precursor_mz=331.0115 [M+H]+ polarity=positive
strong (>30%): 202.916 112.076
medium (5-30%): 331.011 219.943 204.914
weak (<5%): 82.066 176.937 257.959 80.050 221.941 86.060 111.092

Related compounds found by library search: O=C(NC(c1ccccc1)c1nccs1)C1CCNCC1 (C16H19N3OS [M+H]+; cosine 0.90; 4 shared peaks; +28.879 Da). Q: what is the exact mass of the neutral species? 330.0038. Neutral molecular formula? C12H15BrN2O2S. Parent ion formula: C12H16BrN2O2S+. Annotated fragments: 219.943 C6H7BrNOS+; 202.916 C6H4BrOS+; 112.076 C6H10NO+. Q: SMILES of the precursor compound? Cc1cc(C(=O)N2CC(NC3COC3)C2)c(Br)s1. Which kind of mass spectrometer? Bruker timsTOF Pro 2. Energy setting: 20 eV. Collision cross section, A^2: 168.4.
